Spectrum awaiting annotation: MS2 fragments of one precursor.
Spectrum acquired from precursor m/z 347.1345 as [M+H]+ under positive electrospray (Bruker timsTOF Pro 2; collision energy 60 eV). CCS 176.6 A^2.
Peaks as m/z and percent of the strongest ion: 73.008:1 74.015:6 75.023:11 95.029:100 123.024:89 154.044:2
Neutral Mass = 346.1264
Precursor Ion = C17H20FN4OS+
Fragments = 123.024 C7H4FO+, 95.029 C6H4F+, 75.023 C6H3+
Formula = C17H19FN4OS
Rdbe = 10
Groups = amide, aniline nitrogen, thioether, benzene ring, aryl fluoride
Smiles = CSc1cncc(N2CCCN(C(=O)c3ccc(F)cc3)CC2)n1
Name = 1-(4-fluorobenzoyl)-4-[6-(methylsulfanyl)pyrazin-2-yl]-1,4-diazepane
